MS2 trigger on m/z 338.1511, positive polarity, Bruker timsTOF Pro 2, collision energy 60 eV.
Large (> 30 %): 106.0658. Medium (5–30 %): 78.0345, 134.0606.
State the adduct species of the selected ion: [M+H]+. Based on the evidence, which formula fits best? C19H19N3O3. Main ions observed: 134.0606 C8H8NO+, 106.0658 C7H8N+, 78.0345 C5H4N+. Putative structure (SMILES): O=C(CCc1ccccn1)NC(Cc1c[nH]c2ccccc12)C(=O)O. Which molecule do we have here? 3-(1H-indol-3-yl)-2-[3-(pyridin-2-yl)propanamido]propanoic acid.
